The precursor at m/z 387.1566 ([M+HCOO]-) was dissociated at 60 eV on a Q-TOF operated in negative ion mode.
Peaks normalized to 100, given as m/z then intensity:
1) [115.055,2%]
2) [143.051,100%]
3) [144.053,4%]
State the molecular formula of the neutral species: C19H22N2O4
Molecular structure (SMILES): NC(=O)CC1(O)CCCN(C(=O)COc2ccc3ccccc3c2)C1
